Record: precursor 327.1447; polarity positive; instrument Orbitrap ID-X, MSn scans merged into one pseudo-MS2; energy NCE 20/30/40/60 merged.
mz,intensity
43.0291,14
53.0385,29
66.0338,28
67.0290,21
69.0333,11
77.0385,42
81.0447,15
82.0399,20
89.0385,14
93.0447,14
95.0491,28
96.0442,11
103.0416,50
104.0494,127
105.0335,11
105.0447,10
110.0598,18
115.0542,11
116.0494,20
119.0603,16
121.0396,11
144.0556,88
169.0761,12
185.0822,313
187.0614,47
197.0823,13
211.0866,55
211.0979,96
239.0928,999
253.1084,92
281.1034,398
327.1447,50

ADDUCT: [M+H]+
CANDIDATE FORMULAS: C12H19ClN8O (+1.2 ppm), C17H18N4O3 (-1.4 ppm), C10H24ClN6O2P (-3.9 ppm), C14H19FN4O4 (-4.9 ppm); 25 CHNOPSFCl formulas within 5 ppm
FORMULA: C17H18N4O3
FRAGMENTS: 281.1034 C15H13N4O2+; 239.0928 C13H11N4O+; 185.0822 C10H9N4+
SMILES: CCOC(=O)CCc1c(C)nc2nc(-c3ccccc3)[nH]n2c1=O
